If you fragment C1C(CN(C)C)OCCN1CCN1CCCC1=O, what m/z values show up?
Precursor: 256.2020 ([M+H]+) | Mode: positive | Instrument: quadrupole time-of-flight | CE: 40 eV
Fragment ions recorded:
MODERATE (5 to 30%): m/z 84.081; 69.034
INTENSE (over 30%): m/z 112.076
CCS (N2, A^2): 153.4
